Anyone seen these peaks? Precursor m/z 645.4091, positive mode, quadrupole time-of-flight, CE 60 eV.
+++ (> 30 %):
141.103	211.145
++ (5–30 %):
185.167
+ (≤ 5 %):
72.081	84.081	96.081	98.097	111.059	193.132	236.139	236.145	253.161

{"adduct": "[2M+H]+", "neutral_mass": "322.2005", "precursor_ion": "C32H53N8O6+", "fragments": "211.145 C11H19N2O2+, 185.167 C10H21N2O+, 141.103 C7H13N2O+, 98.097 C6H12N+", "formula": "C16H26N4O3", "rdbe": "6", "groups": "amide; urea; piperidine", "smiles": "Cc1noc(C)c1NC(=O)N1CCCC(CNC(=O)C(C)C)C1"}
